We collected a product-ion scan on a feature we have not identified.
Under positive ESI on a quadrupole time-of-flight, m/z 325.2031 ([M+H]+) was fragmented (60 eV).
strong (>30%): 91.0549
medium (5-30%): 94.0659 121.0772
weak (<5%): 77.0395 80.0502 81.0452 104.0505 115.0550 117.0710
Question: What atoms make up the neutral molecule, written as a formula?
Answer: C19H24N4O
Question: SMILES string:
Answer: C1CC(NC(=O)NC(c2ccccc2)C2CCC2)Cc2cn[nH]c21
